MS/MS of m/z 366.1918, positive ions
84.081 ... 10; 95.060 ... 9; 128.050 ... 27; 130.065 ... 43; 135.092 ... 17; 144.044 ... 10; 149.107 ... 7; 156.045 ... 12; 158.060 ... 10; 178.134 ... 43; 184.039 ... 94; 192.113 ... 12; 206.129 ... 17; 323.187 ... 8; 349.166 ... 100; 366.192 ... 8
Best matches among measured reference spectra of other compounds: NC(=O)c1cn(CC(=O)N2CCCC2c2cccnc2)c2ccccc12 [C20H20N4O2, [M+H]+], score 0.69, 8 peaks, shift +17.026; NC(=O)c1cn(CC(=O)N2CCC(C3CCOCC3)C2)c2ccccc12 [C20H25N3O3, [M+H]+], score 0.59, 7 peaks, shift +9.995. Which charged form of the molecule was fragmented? [M+H]+. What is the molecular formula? C20H23N5O2. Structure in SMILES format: Cc1cc(C2CCCN(C(=O)Cn3cc(C(N)=O)c4ccccc43)C2)n[nH]1. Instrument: Orbitrap ID-X. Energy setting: merged NCE 20/30/60.
